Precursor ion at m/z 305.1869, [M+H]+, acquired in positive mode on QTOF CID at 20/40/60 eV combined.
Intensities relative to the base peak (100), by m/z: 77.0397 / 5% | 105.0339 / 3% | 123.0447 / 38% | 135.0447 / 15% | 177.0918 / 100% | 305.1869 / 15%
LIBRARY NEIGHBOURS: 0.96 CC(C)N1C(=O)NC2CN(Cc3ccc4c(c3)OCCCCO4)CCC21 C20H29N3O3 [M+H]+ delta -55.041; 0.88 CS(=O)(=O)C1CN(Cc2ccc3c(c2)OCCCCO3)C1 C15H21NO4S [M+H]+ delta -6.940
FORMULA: C17H24N2O3
SMILES: CC(=O)NC1CCN(Cc2ccc3c(c2)OCCCCO3)C1
